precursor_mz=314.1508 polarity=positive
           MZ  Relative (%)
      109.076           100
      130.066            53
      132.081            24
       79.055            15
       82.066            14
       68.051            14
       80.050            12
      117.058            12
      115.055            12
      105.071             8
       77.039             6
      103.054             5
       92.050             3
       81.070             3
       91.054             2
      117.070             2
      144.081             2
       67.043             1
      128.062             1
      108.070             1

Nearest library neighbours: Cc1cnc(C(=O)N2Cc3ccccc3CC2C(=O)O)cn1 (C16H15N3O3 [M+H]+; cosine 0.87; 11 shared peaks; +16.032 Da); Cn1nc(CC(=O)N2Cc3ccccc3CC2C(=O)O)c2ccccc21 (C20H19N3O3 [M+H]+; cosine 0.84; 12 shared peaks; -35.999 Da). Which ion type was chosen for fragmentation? [M+H]+. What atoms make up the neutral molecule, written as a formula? C17H19N3O3. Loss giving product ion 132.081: C8H10N2O3. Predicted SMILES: n1(CC(=O)N2Cc3ccccc3CC2C(=O)O)nc(C)cc1C. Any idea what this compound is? 2-[2-(3,5-dimethyl-1H-pyrazol-1-yl)acetyl]-1,2,3,4-tetrahydroisoquinoline-3-carboxylic acid. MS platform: Bruker timsTOF Pro 2. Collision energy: 60 eV. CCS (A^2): 172.3.
